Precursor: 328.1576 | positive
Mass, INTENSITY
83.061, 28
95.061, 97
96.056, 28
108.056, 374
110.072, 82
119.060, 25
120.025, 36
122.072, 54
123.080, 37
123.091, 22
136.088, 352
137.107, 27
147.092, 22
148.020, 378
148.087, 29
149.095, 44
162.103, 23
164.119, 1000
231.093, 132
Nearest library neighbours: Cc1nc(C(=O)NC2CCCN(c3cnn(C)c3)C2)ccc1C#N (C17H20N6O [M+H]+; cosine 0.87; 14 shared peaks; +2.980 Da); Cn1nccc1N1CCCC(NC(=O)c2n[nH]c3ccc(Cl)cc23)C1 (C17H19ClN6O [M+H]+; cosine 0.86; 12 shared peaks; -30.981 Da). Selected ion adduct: [M+H]+. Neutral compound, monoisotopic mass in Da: 327.1495. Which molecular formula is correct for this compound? C17H18FN5O. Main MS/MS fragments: 231.093 C13H12FN2O+, 164.119 C9H14N3+, 148.020 C8H3FNO+, 108.056 C5H6N3+, 95.061 C5H7N2+. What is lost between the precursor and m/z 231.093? C4H7N3. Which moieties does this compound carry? amide; nitrile; benzene ring; piperidine; pyrazole; aryl fluoride. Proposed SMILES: Cn1cc(N2CCCC(NC(=O)c3ccc(F)c(C#N)c3)C2)cn1. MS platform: Bruker timsTOF Pro 2. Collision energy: 40 eV. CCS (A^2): 188.2.
